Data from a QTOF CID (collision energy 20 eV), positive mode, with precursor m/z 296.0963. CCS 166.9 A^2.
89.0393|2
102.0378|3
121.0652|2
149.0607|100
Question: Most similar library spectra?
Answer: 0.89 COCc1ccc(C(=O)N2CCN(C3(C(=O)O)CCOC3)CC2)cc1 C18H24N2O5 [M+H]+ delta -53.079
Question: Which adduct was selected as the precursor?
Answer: [M+H]+
Question: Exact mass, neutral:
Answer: 295.0878
Question: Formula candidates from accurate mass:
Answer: C7H14F5N5S (+0.1 ppm), C14H17NO4S (+4.0 ppm), C7H17F3N3O4P (-6.3 ppm); 36 CHNOPSFCl formulas within 10 ppm
Question: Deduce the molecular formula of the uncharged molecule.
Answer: C14H17NO4S
Question: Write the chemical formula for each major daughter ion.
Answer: 149.0607 C9H9O2+; 102.0378 C4H8NS+
Question: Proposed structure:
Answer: C1CSCC1(NC(=O)c1cccc(COC)c1)C(=O)O
Question: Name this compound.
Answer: 3-[3-(methoxymethyl)benzamido]thiolane-3-carboxylic acid
